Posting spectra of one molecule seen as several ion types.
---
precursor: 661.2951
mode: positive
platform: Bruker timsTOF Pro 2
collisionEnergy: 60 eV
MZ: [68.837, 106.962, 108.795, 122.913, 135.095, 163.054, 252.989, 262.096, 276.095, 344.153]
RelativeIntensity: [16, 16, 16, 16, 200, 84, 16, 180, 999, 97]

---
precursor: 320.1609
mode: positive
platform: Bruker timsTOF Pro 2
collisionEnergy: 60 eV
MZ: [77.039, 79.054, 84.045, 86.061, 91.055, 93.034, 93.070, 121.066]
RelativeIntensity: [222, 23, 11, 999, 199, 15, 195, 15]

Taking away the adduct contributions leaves 319.1529 from 661.2951 as [2M+Na]+; 319.1536 from 320.1609 as [M+H]+.
Q: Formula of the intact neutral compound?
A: C16H21N3O4
Q: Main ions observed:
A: from the [M+H]+ precursor, 93.070 C7H9+; 91.055 C7H7+; 86.061 C4H8NO+; 77.039 C6H5+
Q: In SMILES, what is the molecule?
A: COCc1nc(C2COCCN2C(=O)C2CC3C=CC2C3)no1
